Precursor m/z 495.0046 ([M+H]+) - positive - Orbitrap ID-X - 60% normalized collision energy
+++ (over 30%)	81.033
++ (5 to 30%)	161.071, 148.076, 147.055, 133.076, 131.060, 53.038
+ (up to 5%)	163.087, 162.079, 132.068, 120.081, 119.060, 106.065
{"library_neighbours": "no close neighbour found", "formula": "C20H19BrN2O4S2", "fragments": "161.071 C9H9N2O+; 147.055 C8H7N2O+; 131.060 C8H7N2+; 81.033 C5H5O+; 53.038 C4H5+", "smiles": "c1(C=NNS(=O)(=O)c2ccc(Br)cc2)ccc(OC)c(CSCc2ccco2)c1"}
